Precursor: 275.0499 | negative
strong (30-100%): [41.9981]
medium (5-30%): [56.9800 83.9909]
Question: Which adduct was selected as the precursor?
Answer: [M-H]-
Question: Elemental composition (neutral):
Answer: C13H12N2O3S
Question: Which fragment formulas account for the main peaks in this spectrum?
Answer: 83.9909 C3H2NS-; 41.9981 CNO-
Question: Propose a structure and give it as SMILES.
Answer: O=C(NCC(C(=O)O)c1ccccc1)c1cscn1
Question: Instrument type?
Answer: Orbitrap ID-X
Question: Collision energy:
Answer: NCE 60
